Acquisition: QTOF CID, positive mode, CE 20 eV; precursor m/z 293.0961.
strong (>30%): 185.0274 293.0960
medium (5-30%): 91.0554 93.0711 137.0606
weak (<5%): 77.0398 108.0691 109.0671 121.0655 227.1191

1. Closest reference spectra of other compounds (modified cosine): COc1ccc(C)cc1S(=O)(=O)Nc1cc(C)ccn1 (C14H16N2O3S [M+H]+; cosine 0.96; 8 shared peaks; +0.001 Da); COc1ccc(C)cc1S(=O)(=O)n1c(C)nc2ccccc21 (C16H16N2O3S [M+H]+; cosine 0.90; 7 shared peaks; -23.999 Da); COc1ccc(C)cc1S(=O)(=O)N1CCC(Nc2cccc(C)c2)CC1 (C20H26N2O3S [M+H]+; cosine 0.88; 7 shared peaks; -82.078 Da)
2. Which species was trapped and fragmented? [M+H]+
3. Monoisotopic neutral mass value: 292.0882
4. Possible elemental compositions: C14H16N2O3S (+2.3 ppm), C11H15ClF2N4O (-4.9 ppm), C8H17N6O2PS (+5.8 ppm), C8H16ClF3N4O2 (-8.8 ppm), C11H20N2O3S2 (-9.3 ppm); 46 CHNOPSFCl formulas within 10 ppm
5. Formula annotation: C14H16N2O3S
6. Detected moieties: methoxy; sulfonamide; benzene ring; pyridine
7. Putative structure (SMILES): c1cc(C)cc(S(=O)(=O)Nc2ncccc2C)c1OC
